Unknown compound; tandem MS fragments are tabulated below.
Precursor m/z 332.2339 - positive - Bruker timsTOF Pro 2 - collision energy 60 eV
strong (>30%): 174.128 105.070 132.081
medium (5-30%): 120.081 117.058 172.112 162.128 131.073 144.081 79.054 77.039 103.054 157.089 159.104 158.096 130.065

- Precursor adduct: [M+H]+
- Deduce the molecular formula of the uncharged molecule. C19H29N3O2
- Elucidated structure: Cc1ccc(CNC(=O)NC2CCC(O)CC2)c(N2CCCC2)c1
